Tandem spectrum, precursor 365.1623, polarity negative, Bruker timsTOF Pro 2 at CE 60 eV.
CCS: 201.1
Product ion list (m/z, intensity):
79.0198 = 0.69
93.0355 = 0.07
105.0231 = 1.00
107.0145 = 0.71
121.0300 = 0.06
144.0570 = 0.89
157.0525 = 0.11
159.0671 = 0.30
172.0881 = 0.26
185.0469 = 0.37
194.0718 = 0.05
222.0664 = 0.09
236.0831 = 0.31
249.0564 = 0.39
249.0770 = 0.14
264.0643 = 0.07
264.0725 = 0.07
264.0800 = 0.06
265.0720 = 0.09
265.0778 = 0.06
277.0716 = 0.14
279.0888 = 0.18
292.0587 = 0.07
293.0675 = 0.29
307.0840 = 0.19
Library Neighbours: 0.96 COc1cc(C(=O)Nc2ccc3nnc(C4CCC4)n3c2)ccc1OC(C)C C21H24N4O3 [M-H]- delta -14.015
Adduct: [M-H]-
Formula: C20H22N4O3
Fragments: 307.0840 C16H11N4O3-; 293.0675 C15H9N4O3-; 279.0888 C15H11N4O2-; 249.0770 C14H9N4O-; 185.0469 C9H5N4O-; 172.0881 C10H10N3-; 159.0671 C8H7N4-; 144.0570 C8H6N3-
Groups: amide, methoxy, benzene ring, pyridine
Smiles: CCOc1ccc(C(=O)Nc2ccc3nnc(C4CCC4)n3c2)cc1OC
